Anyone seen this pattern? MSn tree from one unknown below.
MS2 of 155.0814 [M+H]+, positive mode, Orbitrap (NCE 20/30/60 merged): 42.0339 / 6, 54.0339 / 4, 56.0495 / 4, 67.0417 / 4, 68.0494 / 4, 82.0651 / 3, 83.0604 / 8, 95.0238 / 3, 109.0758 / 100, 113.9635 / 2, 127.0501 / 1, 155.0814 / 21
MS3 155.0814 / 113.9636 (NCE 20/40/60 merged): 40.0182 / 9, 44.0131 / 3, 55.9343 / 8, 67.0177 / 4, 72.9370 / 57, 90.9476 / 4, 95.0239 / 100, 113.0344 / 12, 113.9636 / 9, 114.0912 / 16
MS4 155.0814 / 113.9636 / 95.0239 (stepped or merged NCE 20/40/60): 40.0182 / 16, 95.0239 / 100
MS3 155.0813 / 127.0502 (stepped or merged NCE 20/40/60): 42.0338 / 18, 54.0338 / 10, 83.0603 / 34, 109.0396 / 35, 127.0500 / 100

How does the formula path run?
C7H11N2O2+, minus C2H4 gives C5H7N2O2+
Formula	C7H10N2O2
Smiles	Cc1cnn(C(C)C(=O)O)c1
